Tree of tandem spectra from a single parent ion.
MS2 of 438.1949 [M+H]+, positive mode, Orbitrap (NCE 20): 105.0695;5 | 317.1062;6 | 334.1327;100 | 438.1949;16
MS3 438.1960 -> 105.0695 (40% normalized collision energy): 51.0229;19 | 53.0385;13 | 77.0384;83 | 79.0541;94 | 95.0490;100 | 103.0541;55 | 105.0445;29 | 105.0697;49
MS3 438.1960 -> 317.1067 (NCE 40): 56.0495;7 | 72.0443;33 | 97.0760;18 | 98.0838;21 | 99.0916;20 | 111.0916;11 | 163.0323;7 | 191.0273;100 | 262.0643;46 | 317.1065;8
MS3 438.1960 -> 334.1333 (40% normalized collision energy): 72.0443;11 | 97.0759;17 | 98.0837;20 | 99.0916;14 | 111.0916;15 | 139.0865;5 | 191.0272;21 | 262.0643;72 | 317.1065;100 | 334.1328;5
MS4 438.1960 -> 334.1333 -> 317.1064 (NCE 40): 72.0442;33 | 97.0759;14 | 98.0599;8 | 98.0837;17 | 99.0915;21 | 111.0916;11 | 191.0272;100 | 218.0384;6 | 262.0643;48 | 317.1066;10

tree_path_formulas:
C23H28N5O2S+ -(C15H19N5O2S)-> C8H9+
C23H28N5O2S+ -(C8H11N)-> C15H17N4O2S+
C23H28N5O2S+ -(C8H8)-> C15H20N5O2S+ -(H3N)-> C15H17N4O2S+
{"formula": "C23H27N5O2S", "smiles": "C1CN(C)CCN1C(=O)c1cc(-c2cccs2)n(CC(=O)NC(C)c2ccccc2)n1"}
